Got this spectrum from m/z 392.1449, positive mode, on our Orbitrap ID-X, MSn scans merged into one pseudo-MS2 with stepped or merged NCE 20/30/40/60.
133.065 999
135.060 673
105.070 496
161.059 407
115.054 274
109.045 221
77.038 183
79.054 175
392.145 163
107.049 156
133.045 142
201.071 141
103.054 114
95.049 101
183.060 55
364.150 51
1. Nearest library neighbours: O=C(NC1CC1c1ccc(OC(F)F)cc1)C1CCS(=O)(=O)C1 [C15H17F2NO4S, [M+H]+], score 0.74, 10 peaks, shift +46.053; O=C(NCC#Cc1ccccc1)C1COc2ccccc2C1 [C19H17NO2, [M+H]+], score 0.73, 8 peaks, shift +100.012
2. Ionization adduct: [M+H-H2O]+
3. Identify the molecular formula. C24H21F2NO3
4. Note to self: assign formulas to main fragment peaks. 161.059 C10H9O2+; 135.060 C9H8F+; 133.065 C9H9O+; 115.054 C9H7+; 109.045 C7H6F+; 105.070 C8H9+; 79.054 C6H7+; 77.038 C6H5+
5. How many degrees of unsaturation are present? 14
6. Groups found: lactam; phenol; alcohol; benzene ring; aryl fluoride
7. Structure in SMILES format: Oc1ccc(C2C(CCC(O)c3ccc(F)cc3)C(=O)N2c2ccc(F)cc2)cc1
8. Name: 1-(4-Fluorophenyl)-3-(3-(4-fluorophenyl)-3-hydroxypropyl)-4-(4-hydroxyphenyl)azetidin-2-one
